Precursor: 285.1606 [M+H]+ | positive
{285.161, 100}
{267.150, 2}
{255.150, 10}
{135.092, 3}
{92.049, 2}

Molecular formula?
C17H20N2O2
Can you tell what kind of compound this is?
Phenylacetamides
Name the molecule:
tropicamide
Candidate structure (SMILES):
CCN(Cc1ccncc1)C(=O)C(CO)c1ccccc1
Which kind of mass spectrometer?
Orbitrap ID-X
Collision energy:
NCE 20
